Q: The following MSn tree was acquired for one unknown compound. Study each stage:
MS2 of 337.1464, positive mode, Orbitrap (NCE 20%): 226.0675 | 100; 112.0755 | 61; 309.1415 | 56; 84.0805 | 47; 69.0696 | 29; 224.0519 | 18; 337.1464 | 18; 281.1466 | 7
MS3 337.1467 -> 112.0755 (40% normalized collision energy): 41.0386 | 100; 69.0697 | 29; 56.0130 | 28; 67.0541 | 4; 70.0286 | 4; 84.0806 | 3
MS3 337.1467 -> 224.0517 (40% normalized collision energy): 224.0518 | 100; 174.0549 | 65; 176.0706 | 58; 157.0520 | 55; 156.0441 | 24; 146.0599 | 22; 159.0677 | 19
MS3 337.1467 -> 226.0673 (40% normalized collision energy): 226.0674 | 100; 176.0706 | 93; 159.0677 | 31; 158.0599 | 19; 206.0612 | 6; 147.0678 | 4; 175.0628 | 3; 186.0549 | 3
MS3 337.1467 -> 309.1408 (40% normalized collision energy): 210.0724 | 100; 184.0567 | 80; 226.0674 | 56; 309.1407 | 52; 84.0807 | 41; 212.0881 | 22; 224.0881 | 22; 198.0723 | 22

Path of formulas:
C16H19F2N4O2+ -(C10H9F2N3O)-> C6H10NO+
C16H19F2N4O2+ -(N2)-> C16H19F2N2O2+
Precursor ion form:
[M+H]+
Predicted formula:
C16H18F2N4O2
Report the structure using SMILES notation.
Cc1c(C(=O)N2CCCCC2)nnn1-c1ccc(OC(F)F)cc1
